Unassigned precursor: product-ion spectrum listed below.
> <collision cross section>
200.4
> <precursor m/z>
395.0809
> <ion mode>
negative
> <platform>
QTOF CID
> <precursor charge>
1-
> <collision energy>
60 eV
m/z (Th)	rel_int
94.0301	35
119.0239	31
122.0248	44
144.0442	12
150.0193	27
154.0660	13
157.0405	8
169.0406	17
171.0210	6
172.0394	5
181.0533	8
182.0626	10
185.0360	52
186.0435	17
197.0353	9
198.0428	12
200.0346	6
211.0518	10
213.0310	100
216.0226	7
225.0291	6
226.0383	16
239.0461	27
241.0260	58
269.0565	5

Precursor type [M-H]-; M(neutral) = 395.0809 + 1.0073 = 396.0882 Da.
Of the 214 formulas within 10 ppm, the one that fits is C21H17ClN2O4 (+1.2 ppm, RDBE 14).
Annotated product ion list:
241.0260 C12H5N2O4-, loss of C9H11Cl
239.0461 C13H7N2O3-, loss of C8H9ClO
226.0383 C12H6N2O3-, loss of C9H10ClO
213.0310 C11H5N2O3-, loss of C10H11ClO
154.0660 C11H8N-, loss of C10H8ClNO4
150.0193 C7H4NO3-, loss of C14H12ClNO
122.0248 C6H4NO2-, loss of C15H12ClNO2
119.0239 C6H3N2O-, loss of C15H13ClO3
94.0301 C5H4NO-, loss of C16H12ClNO3
With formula C21H17ClN2O4, the structure that explains the spectrum is O=C(Nc1cccc2c1OCCO2)c1ccc(=O)n(Cc2ccccc2Cl)c1.
